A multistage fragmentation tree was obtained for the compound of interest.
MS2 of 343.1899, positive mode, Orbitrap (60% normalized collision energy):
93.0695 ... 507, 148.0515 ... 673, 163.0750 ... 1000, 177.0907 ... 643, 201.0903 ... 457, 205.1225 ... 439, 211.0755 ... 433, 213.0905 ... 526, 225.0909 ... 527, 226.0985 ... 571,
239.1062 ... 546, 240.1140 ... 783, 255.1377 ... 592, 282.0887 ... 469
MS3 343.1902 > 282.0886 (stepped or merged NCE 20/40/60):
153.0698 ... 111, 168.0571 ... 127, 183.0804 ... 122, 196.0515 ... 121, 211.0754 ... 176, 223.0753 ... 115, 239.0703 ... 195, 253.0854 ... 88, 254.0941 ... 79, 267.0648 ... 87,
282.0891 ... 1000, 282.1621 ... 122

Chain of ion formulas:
C21H27O4+ -(C4H13)-> C17H14O4+
adduct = [M+H]+
formula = C21H26O4
class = Lipids and lipid-like molecules / Steroids and steroid derivatives
smiles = COc1c(C(C)C)cc(O)c2c1CCC1C3=C(CCC21C)C(=O)OC3
name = Neotriptophenolide
main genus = Tripterygium
